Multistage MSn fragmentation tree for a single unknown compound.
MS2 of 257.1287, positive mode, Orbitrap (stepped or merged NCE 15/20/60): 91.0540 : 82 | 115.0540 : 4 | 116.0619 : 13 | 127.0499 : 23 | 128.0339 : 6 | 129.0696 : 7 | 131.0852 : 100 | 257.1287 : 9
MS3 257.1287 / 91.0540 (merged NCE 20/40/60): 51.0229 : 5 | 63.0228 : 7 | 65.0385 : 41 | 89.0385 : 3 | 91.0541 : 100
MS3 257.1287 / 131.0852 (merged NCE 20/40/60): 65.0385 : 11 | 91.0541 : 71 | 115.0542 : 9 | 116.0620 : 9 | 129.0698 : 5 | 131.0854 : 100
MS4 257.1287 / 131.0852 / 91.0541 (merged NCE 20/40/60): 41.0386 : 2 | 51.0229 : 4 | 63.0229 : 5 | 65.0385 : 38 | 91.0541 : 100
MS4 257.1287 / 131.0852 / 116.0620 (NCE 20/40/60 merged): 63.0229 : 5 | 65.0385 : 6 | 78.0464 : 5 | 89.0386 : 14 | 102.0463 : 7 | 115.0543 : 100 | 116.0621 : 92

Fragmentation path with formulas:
C15H17N2O2+, minus C8H10N2O2 gives C7H7+
C15H17N2O2+, minus C5H6N2O2 gives C10H11+, minus C3H4 gives C7H7+
C15H17N2O2+, minus C5H6N2O2 gives C10H11+, minus CH3 gives C9H8+
1. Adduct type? [M+H]+
2. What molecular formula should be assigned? C15H16N2O2
3. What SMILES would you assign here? Cc1nc(C(=O)NC2CC(c3ccccc3)C2)co1
